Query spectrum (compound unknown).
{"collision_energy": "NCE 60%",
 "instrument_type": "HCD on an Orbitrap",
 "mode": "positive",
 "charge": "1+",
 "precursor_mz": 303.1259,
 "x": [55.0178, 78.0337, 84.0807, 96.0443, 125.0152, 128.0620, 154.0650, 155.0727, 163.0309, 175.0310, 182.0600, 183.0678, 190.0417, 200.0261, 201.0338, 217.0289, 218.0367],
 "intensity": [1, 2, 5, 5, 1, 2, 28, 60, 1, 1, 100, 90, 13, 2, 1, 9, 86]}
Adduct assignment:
[M+H]+
Computed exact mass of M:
302.1186
Which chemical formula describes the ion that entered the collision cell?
C17H20ClN2O+
Formula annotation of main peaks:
218.0367 C12H9ClNO+; 217.0289 C12H8ClNO+; 190.0417 C11H9ClN+; 182.0600 C12H8NO+; 155.0727 C11H9N+; 154.0650 C11H8N+; 96.0443 C5H6NO+; 84.0807 C5H10N+
Label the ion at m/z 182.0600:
C12H8NO+
Neutral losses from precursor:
C5H11N (piperidine) to 218.0367
Indicative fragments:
84.0807 = tetrahydropyridinium (piperidine type)
What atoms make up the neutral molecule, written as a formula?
C17H19ClN2O
Total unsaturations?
9
Functional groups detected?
tertiary amine, benzene ring, pyridine, piperidine, aryl chloride
Can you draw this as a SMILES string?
Clc1ccccc1Oc1ncccc1CN1CCCCC1
